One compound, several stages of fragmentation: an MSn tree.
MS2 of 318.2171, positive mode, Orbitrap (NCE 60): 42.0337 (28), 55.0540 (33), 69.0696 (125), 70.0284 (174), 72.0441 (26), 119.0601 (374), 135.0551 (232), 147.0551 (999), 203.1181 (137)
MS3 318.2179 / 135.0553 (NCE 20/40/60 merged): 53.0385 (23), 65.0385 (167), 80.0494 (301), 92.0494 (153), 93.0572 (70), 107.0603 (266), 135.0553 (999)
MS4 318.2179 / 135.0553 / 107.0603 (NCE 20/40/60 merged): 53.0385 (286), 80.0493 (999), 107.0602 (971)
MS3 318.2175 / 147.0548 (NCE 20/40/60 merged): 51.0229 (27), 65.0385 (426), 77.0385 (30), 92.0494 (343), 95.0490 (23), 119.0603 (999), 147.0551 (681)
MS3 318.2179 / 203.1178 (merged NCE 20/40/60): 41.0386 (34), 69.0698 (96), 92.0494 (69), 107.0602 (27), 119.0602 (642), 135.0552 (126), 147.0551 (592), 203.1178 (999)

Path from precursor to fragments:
C18H28N3O2+, minus C11H21NO gives C7H7N2O+, minus CO gives C6H7N2+
C18H28N3O2+, minus C10H21NO gives C8H7N2O+
C18H28N3O2+, minus C6H13NO gives C12H15N2O+
- Determine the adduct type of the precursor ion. [M+H]+
- Which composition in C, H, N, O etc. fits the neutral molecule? C18H27N3O2
- Which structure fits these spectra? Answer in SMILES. CC1COCCN(C(=O)Nc2ccccc2N2CCCCC2)C1
